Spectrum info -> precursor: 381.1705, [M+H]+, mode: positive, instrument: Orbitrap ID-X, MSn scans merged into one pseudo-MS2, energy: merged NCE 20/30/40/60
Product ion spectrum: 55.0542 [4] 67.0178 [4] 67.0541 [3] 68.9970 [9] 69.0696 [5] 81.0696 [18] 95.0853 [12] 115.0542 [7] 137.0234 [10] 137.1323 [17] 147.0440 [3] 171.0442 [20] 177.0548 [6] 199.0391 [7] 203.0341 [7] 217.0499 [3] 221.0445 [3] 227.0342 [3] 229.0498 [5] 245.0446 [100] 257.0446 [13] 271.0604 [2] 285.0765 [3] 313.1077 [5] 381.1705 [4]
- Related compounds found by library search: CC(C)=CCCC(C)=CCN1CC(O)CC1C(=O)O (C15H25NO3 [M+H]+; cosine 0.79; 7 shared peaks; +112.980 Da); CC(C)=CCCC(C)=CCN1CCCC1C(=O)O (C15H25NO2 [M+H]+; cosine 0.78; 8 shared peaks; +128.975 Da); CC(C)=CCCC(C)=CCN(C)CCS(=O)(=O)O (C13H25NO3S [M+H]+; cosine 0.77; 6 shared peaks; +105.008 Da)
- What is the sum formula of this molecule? C23H24O5
- Anything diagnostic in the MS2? 69.0696 = prenyl cation
- What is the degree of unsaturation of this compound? 12
- Which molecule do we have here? 7-[(2E)-3,7-dimethylocta-2,6-dienoxy]-1,3-dihydroxyxanthen-9-one
- Any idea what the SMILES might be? o1c2ccc(OCC=C(C)CCC=C(C)C)cc2c(=O)c2c(O)cc(O)cc12
- In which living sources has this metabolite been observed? Cratoxylum cochinchinense
